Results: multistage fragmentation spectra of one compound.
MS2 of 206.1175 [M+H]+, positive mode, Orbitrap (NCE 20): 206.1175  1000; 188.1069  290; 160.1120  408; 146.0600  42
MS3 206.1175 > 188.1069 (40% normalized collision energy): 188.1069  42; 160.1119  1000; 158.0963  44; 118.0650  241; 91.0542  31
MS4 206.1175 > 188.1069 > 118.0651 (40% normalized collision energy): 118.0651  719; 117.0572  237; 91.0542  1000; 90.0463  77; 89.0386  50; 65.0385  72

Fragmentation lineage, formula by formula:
C12H16NO2+ -(H2O)-> C12H14NO+ -(C4H6O)-> C8H8N+
formula	C12H15NO2
smiles	O=C(O)Cc1ccccc1N1CCCC1
